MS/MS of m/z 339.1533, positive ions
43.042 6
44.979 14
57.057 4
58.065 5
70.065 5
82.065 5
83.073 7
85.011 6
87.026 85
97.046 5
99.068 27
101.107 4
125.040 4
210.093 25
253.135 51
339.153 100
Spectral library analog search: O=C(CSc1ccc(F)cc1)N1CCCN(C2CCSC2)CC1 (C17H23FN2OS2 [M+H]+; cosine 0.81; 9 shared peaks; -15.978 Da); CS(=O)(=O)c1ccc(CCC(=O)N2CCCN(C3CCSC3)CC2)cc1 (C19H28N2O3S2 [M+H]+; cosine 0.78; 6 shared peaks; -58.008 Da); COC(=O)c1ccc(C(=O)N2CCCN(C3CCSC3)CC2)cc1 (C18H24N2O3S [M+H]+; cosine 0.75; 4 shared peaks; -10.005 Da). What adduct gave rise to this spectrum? [M+H]+. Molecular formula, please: C17H23FN2O2S. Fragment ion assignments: 253.135 C13H18FN2O2+; 210.093 C11H13FNO2+; 99.068 C5H9NO+; 87.026 C4H7S+; 44.979 CHS+. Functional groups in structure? amide; tertiary amine; thioether; benzene ring; aryl fluoride. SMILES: O=C(COc1ccccc1F)N1CCCN(C2CCSC2)CC1. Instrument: Orbitrap ID-X, MSn scans merged into one pseudo-MS2. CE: merged NCE 20/30/40/60.
